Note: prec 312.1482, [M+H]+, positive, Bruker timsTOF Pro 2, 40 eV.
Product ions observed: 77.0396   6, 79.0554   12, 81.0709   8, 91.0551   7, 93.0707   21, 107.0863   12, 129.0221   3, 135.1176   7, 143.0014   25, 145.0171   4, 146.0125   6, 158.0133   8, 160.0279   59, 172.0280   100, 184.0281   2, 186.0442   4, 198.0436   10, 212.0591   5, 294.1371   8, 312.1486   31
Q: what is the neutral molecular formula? C15H22ClN3O2
Does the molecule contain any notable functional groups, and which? alcohol; methoxy; aniline nitrogen; pyrrolidine; pyrimidine; aryl chloride
Putative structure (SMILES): Clc1cnc(OC)nc1N1CCCC1C1CCCCC1O
